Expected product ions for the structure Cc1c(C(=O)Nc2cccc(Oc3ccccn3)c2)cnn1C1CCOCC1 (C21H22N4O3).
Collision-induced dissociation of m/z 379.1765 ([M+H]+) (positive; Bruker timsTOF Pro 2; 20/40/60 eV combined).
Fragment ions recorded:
s (>30%): 379.179 [C21H23N4O3+]; 109.040 [C5H5N2O+]
m (5-30%): 295.120 [C16H15N4O2+]; 277.109 [C16H13N4O+]; 213.067 [C12H9N2O2+]; 193.098 [C10H13N2O2+]; 187.087 [C11H11N2O+]; 167.119 [C9H15N2O+]
w (<5%): 307.120 [C17H15N4O2+]; 225.067 [C13H9N2O2+]; 199.087; 170.061 [C11H8NO+]
Ion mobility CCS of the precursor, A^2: 197.4
